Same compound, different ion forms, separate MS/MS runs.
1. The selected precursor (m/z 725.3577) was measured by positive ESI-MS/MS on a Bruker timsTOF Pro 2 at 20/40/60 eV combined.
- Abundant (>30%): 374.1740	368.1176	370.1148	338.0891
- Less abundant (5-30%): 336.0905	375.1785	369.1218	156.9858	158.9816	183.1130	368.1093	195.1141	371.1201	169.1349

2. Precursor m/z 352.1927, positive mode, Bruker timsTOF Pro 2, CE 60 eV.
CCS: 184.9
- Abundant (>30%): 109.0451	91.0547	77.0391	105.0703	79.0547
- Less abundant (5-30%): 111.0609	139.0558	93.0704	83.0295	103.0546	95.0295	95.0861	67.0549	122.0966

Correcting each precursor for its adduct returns 351.1842 from 725.3577 as [2M+Na]+; 351.1854 from 352.1927 as [M+H]+.
{"formula": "C19H26FNO4", "fragments": "from the [M+H]+ precursor, 109.0451 C7H6F+, 105.0703 C8H9+, 91.0547 C7H7+, 79.0547 C6H7+, 77.0391 C6H5+", "smiles": "CCOC1CC(NC(=O)COc2cc(C)ccc2F)C12CCOCC2"}
